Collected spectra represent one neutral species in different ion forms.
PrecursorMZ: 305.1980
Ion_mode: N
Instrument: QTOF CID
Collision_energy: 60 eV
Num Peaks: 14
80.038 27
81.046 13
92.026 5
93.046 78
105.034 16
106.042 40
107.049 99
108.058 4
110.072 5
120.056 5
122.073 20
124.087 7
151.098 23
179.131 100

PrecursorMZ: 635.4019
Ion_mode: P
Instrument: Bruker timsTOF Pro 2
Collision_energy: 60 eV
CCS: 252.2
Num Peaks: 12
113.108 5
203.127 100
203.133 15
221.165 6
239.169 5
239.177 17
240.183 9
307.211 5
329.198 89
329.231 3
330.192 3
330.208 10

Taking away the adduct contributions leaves 306.2053 from 305.1980 as [M-H]-, 306.2063 from 635.4019 as [2M+Na]+.
Anyone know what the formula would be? C16H26N4O2
Annotate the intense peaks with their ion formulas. from the [M-H]- precursor, 179.131 C9H15N4-, 107.049 C7H7O-, 106.042 C5H4N3-, 93.046 C5H5N2-, 80.038 C4H4N2-
SMILES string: CCN1CCN(C(=O)C2(O)CCCCC2)CC1c1ncc[nH]1
